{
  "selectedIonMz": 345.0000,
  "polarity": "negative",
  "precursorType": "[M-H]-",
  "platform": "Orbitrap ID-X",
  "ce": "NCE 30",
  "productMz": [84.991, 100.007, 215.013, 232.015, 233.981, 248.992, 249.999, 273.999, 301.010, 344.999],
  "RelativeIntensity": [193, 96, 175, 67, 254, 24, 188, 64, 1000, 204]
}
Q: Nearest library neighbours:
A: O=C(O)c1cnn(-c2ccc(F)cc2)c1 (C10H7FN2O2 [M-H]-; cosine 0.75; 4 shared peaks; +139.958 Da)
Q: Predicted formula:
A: C12H6ClF3N4O3
Q: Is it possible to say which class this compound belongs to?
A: Organoheterocyclic compounds > Benzimidazoles
Q: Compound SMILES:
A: O=C(O)c1cnn(-c2nc3cc(OC(F)(F)F)c(Cl)cc3[nH]2)c1
